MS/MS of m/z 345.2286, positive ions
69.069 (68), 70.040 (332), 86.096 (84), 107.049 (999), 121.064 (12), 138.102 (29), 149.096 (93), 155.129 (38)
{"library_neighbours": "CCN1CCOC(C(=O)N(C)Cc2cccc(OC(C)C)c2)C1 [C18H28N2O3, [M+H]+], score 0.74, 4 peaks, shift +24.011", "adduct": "[M+H]+", "neutral_mass": "344.2212", "candidate_formulas": "C10H30FN8O2P (0.0 ppm), C19H28N4O2 (+0.3 ppm), C9H26F2N10O2 (+1.4 ppm), C14H28F4N4O (+4.1 ppm); 14 CHNOPSFCl formulas within 5 ppm", "formula": "C19H28N4O2", "fragments": "155.129 C7H15N4+, 149.096 C10H13O+, 107.049 C7H7O+, 86.096 C5H12N+, 70.040 C2H4N3+, 69.069 C5H9+", "diagnostic_ions": "107.049 = hydroxybenzyl", "smiles": "c1cc(OCCC)ccc1CCC(=O)NC(Cn1nccn1)C(C)C", "instrument": "Orbitrap ID-X", "collision_energy": "NCE 60"}
